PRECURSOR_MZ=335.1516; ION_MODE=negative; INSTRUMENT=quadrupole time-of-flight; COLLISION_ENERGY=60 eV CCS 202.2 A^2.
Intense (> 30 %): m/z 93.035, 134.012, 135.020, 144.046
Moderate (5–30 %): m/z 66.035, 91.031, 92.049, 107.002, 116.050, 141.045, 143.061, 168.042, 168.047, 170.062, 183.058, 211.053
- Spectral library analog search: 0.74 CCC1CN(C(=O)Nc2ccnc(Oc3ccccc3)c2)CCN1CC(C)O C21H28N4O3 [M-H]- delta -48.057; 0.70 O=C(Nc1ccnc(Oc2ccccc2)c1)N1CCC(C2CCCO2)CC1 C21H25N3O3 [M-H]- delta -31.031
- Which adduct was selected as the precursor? [M-H]-
- Provide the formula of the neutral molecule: C19H20N4O2
- SMILES: N#CCC1CCN(C(=O)Nc2ccnc(Oc3ccccc3)c2)CC1
